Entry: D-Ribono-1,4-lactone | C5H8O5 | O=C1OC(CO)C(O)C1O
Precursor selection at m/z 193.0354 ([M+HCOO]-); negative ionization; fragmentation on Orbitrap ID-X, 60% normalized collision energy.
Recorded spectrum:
44.998|100% 59.013|10% 71.013|3%
